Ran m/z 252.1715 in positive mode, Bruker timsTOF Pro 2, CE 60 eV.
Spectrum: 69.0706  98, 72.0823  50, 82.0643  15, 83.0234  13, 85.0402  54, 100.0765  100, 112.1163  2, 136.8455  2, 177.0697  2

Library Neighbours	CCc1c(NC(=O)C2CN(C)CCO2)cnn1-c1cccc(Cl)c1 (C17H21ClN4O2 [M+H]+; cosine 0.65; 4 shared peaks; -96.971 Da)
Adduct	[M+H]+
Formula	C13H21N3O2
Fragments	100.0765 C5H10NO+, 85.0402 C3H5N2O+, 83.0234 C3H3N2O+, 82.0643 C5H8N+, 72.0823 C4H10N+, 69.0706 C5H9+
Groups	tertiary amine, morpholine, prenyl
Smiles	C(C=C(C)C)N1CC(C)OC(c2nc(C)no2)C1
